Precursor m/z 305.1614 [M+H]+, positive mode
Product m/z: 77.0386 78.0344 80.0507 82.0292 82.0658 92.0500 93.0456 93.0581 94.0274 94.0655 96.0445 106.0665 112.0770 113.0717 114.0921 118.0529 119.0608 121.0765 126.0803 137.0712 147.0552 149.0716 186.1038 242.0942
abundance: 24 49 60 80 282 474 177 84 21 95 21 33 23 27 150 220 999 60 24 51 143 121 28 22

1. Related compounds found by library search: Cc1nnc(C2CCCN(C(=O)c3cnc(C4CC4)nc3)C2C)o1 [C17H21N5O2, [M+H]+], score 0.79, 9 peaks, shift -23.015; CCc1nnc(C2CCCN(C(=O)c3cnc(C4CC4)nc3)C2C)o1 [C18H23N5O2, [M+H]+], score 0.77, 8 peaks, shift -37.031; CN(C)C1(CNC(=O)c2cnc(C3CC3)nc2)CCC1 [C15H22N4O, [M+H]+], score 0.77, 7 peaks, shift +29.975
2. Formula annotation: C15H20N4O3
3. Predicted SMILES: COCC1(C(N)=O)CCCN1C(=O)c1cnc(C2CC2)nc1
4. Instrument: Bruker timsTOF Pro 2
5. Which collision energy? 60 eV
6. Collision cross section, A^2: 173.4
